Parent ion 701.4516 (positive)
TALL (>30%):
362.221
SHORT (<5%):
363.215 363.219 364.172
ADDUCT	[2M+Na]+
NEUTRAL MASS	339.2311
FORMULA	C21H29N3O
FRAGMENTS	362.221 C21H29N3NaO+
INSTRUMENT	Bruker timsTOF Pro 2
COLLISION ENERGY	20 eV
CCS	285.0
